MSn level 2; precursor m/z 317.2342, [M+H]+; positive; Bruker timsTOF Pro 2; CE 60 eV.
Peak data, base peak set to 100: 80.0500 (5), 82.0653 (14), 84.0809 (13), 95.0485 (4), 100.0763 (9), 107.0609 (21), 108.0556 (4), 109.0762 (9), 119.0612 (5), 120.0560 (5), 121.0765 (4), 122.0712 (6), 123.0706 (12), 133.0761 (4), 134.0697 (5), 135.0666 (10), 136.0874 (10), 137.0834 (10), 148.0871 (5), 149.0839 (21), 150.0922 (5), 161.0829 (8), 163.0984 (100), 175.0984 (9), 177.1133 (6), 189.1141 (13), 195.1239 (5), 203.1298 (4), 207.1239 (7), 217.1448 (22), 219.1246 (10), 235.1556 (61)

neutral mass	316.2263
fragments	235.1556 C12H19N4O+; 219.1246 C11H15N4O+; 217.1448 C12H17N4+; 189.1141 C10H13N4+; 163.0984 C8H11N4+; 149.0839 C7H9N4+; 84.0809 C5H10N+; 82.0653 C5H8N+
formula	C18H28N4O
rdbe	7
smiles	c1nc(NC2CC2)cc(N2CCC(OC3CCCCC3)CC2)n1
